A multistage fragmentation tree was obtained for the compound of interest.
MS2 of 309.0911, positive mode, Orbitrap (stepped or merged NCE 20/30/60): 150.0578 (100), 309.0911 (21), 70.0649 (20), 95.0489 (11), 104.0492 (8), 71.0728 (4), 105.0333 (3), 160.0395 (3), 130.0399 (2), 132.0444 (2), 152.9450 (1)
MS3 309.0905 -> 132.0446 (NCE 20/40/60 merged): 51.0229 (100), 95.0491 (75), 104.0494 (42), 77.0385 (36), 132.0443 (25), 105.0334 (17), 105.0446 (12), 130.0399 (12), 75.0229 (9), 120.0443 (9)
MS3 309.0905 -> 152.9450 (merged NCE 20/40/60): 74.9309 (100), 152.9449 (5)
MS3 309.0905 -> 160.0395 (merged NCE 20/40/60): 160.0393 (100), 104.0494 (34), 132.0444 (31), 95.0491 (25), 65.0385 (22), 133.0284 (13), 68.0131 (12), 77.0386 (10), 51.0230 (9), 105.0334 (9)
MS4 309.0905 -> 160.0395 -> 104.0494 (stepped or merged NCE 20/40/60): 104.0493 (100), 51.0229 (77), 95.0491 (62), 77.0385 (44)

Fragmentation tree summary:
C14H17N2O4S+ -(C6H11NO3S)-> C8H6NO+
C14H17N2O4S+ -(C5H11NO2S)-> C9H6NO2+ -(C2O2)-> C7H6N+
1. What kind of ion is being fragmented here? [M+H]+
2. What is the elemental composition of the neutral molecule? C14H16N2O4S
3. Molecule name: 2-(1,2-benzoxazol-3-yl)-1-(3-methanesulfonylpyrrolidin-1-yl)ethan-1-one
4. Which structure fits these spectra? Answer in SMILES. CS(=O)(=O)C1CCN(C(=O)Cc2noc3ccccc23)C1
